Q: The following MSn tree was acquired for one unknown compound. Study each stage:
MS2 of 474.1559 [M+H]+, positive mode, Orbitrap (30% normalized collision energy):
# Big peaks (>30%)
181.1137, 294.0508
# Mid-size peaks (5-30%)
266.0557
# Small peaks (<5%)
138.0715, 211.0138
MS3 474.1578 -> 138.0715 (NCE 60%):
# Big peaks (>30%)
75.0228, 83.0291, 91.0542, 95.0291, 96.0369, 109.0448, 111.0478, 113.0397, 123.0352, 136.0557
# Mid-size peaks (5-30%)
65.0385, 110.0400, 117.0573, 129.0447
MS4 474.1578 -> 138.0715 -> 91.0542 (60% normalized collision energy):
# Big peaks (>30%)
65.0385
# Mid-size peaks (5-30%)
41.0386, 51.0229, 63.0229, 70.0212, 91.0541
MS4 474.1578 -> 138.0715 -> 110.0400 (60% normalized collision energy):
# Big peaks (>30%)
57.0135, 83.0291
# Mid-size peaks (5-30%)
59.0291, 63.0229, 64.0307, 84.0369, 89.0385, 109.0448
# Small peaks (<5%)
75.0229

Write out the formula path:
C23H23F3N5OS+ -(C15H14F2N4OS)-> C8H9FN+ -(CH2FN)-> C7H7+
C23H23F3N5OS+ -(C15H14F2N4OS)-> C8H9FN+ -(C2H4)-> C6H5FN+
formula	C23H22F3N5OS
smiles	CCc1nc2sc(C(c3ccc(F)c(F)c3)N3CCN(c4ccc(F)cc4)CC3)c(O)n2n1
